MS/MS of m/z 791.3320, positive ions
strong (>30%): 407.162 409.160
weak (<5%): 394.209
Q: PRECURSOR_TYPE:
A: [2M+Na]+
Q: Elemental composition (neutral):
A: C21H25ClN4O
Q: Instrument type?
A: Bruker timsTOF Pro 2
Q: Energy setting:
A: 40 eV
Q: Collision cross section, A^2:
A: 286.2
